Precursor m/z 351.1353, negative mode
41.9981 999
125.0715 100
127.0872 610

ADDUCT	[M-H]-
NEUTRAL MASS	352.1423
FORMULA	C20H20N2O4
DIAGNOSTIC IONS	41.9981 = cyanate
GROUPS	carboxylic acid; amide; benzene ring; piperidine
SMILES	O=C(O)c1ccccc1-c1ccccc1C(=O)N1CCC(C(N)=O)CC1
NAME	2'-(4-carbamoylpiperidine-1-carbonyl)-[1,1'-biphenyl]-2-carboxylic acid
INSTRUMENT	Orbitrap ID-X
COLLISION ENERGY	NCE 60%
